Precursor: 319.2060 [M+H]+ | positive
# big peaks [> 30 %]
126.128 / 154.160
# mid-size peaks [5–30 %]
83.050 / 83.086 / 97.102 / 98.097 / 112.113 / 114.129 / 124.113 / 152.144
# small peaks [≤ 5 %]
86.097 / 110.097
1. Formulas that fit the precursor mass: C23H26O (+1.1 ppm), C15H27F5O (+1.6 ppm), C13H24F2N6O (+2.4 ppm), C15H30N2O3S (+3.2 ppm), C16H31O4P (+8.6 ppm); 15 CHNOPSFCl formulas within 10 ppm
2. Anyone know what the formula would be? C15H30N2O3S
3. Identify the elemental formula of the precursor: C15H31N2O3S+
4. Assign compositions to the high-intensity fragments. 154.160 C10H20N+, 126.128 C8H16N+, 124.113 C8H14N+
5. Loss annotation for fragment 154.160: C5H11NO3S
6. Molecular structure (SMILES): C1OCCC1CS(=O)(=O)NC(C)CN1CC(C)CC(C)C1
7. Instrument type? Bruker timsTOF Pro 2
8. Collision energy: 60 eV
9. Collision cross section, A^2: 171.5
